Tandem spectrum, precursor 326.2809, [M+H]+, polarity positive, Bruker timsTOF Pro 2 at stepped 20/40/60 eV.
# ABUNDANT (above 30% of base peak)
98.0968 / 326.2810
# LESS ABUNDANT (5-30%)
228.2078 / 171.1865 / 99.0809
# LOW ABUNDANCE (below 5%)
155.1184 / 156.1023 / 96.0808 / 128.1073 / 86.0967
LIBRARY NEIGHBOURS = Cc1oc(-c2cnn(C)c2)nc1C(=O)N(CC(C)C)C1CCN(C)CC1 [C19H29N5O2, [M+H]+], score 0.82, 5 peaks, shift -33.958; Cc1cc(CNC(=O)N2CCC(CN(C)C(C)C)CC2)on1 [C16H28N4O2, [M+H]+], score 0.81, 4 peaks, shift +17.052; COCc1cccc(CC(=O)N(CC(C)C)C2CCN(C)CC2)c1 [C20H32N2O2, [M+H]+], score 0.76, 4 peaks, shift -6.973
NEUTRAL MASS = 325.2729
CANDIDATE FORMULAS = C18H35N3O2 (+2.1 ppm), C11H32FN9O (+6.9 ppm), C13H33F2N7 (-9.0 ppm), C16H34F3N3 (+9.7 ppm)
FORMULA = C18H35N3O2
FRAGMENTS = 228.2078 C12H26N3O+; 171.1865 C10H23N2+; 155.1184 C8H15N2O+; 99.0809 C6H11O+; 98.0968 C6H12N+
SMILES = CCN(CC)CC1CCN(C(=O)CNC(=O)CC(C)(C)C)CC1
